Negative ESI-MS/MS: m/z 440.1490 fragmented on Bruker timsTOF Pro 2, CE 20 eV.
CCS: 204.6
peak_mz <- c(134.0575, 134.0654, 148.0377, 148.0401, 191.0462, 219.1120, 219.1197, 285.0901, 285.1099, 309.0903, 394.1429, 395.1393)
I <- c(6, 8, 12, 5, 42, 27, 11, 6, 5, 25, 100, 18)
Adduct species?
[M+HCOO]-
What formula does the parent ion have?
C22H22N3O7-
Precursor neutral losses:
CH2O2 (formic acid from the adduct) to 394.1429
Predicted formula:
C21H21N3O5
Output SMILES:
CCCNC(=O)C1CN(C(=O)Cn2c(=O)oc3ccccc32)c2ccccc2O1
